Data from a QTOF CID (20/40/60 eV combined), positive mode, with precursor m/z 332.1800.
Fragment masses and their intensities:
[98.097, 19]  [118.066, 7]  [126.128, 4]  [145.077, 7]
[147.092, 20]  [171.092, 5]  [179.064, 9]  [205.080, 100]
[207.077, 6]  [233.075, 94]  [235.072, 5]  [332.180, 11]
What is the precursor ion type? [M+H]+. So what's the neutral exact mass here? 331.1718. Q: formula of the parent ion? C18H26N3OS+. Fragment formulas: 233.075 C12H13N2OS+; 205.080 C11H13N2S+; 179.064 C9H11N2S+; 147.092 C9H11N2+; 98.097 C6H12N+. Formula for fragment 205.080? C11H13N2S+. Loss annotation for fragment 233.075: C6H13N. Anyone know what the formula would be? C18H25N3OS. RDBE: 8. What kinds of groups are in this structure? amide, nitrile, thioether, pyridine. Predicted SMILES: Cc1nc(SC(C)C(=O)N2CCCCCC2)c(C#N)c(C)c1C. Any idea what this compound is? 2-{[1-(azepan-1-yl)-1-oxopropan-2-yl]sulfanyl}-4,5,6-trimethylpyridine-3-carbonitrile.
